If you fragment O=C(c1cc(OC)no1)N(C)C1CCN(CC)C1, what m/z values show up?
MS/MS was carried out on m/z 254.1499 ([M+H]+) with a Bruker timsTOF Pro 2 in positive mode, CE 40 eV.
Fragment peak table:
30-100%: 70.065 98.097
5-30%: 68.049 70.029 82.065 96.081 98.024 112.039 126.019
0-5%: 99.056 125.107 127.088 155.082 183.076 254.151
CCS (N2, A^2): 158.6
